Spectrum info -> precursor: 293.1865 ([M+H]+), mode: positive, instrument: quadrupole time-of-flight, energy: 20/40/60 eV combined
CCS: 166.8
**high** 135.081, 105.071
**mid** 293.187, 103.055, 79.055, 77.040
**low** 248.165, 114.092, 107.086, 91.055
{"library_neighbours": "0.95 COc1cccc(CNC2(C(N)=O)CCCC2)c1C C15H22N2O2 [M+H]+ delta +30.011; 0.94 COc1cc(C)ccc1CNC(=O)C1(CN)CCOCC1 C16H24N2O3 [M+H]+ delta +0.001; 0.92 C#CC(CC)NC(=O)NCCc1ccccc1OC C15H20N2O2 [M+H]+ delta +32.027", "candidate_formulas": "C16H24N2O3 (+1.8 ppm), C13H25FN2O4 (-2.1 ppm), C16H24F4 (-7.5 ppm); 13 CHNOPSFCl formulas within 10 ppm", "formula": "C16H24N2O3", "diagnostic_ions": "77.040 = phenyl", "rdbe": "6", "smiles": "COCC1(C(N)=O)CCCN1Cc1cc(C)ccc1OC"}
